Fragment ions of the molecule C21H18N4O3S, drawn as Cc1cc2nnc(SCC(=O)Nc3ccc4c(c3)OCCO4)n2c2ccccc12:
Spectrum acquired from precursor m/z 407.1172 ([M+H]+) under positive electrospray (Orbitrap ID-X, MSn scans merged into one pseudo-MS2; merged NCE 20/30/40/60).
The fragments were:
256.054;1000
160.076;509
142.065;433
214.043;386
407.117;217
115.054;197
228.059;111
116.049;65
140.049;50
164.071;35
89.038;28
184.087;26
175.063;22
